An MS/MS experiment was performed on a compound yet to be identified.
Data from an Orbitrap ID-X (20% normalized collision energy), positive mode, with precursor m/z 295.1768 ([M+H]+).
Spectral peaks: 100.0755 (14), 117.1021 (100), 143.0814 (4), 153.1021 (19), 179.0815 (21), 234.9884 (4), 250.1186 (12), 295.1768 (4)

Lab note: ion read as [M+H]+, so M = 295.1768 - 1.0073 = 294.1695 Da.
We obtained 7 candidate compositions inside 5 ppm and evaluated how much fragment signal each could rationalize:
C14H22N4O3 +1.1 ppm, 98%
C9H23ClN8O +4.0 ppm, 78%
C8H23N8O2P +4.6 ppm, 91%
Record: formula C14H22N4O3; mass accuracy +1.1 ppm; RDBE 6; chosen by fragment support.
How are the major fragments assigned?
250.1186 C12H16N3O3+, loss of dimethylamine or ethylamine (C2H7N)
179.0815 C9H11N2O2+, loss of C5H12N2O
153.1021 C8H13N2O+, loss of C6H10N2O2
143.0814 C6H11N2O2+, loss of C8H12N2O
117.1021 C5H13N2O+, loss of C9H10N2O2
100.0755 C5H10NO+, loss of C9H13N3O2
Match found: C14H22N4O3 / C1CCCc2c(NC(=O)NCCC(=O)N(C)C)noc2C1
